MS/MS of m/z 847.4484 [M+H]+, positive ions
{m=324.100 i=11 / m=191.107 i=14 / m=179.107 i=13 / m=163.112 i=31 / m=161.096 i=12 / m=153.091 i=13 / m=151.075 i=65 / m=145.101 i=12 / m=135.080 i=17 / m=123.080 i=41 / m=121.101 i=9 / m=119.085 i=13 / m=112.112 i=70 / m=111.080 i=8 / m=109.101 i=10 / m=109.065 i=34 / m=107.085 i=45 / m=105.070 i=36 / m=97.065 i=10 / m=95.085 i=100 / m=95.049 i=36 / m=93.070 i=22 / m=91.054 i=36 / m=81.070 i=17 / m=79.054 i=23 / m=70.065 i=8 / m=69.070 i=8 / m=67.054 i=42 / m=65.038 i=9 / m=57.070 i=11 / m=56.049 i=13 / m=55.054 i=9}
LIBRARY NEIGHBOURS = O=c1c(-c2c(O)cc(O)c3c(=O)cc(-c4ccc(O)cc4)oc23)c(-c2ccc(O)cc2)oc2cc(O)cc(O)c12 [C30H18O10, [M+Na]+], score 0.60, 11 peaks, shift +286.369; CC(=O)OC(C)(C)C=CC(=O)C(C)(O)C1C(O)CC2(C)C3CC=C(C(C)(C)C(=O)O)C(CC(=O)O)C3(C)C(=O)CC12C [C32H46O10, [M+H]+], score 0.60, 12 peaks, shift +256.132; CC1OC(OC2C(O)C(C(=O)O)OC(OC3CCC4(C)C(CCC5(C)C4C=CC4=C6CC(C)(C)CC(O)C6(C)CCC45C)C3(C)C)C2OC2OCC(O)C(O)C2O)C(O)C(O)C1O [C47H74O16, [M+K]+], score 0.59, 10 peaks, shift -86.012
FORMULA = C46H62N4O11
FRAGMENTS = 119.085 C9H11+; 112.112 C7H14N+; 107.085 C8H11+; 95.085 C7H11+; 93.070 C7H9+; 81.070 C6H9+; 79.054 C6H7+; 67.054 C5H7+
NAME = rifabutin
SMILES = COC1C=COC2(C)Oc3c(C)c(O)c4c(O)c(c5c(c4c3C2=O)=NC2(CCN(CC(C)C)CC2)N=5)NC(=O)C(C)=CC=CC(C)C(O)C(C)C(O)C(C)C(OC(C)=O)C1C
INSTRUMENT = Orbitrap ID-X
COLLISION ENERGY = stepped or merged NCE 20/30/60
